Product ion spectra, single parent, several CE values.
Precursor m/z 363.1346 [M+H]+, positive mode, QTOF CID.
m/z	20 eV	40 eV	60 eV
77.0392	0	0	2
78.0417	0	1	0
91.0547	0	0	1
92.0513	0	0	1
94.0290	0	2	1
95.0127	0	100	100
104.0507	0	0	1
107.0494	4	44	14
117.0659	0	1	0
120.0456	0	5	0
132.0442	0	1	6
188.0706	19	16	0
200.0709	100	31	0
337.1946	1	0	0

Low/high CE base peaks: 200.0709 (C12H10NO2+) / 95.0127 (C5H3O2+).
Major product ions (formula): 200.0709 C12H10NO2+, 188.0706 C11H10NO2+, 107.0494 C7H7O+, 95.0127 C5H3O2+. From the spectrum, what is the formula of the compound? C21H18N2O4. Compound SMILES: O=C(Nc1ccc(CNC(=O)C2Cc3ccccc3O2)cc1)c1ccco1.
